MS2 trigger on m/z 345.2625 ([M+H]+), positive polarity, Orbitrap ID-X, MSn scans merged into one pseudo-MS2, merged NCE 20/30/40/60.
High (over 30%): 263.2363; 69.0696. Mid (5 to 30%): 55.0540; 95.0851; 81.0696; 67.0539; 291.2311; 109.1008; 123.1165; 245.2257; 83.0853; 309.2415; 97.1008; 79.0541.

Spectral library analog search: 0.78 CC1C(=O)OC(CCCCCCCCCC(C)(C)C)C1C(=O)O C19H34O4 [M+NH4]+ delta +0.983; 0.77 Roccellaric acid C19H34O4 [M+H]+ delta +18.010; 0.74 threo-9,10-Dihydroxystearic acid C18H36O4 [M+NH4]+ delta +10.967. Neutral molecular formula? C19H36O5. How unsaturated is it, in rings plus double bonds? 2. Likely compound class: Fatty acids and conjugates. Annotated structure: CC(C)(CCCCCC(O)CCCCCC(C)(C)C(=O)O)C(=O)O. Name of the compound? bempedoic acid.
